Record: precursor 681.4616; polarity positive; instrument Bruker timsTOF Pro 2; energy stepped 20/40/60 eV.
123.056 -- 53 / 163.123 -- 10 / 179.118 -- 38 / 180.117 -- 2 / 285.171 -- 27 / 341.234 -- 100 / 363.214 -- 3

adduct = [2M+H]+
formula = C20H28N4O
fragments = 341.234 C20H29N4O+; 285.171 C16H21N4O+; 179.118 C10H15N2O+; 163.123 C10H15N2+; 123.056 C6H7N2O+
smiles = CCc1c(C(=O)N2CCC(Nc3ccccc3)C2)cnn1C(C)(C)C
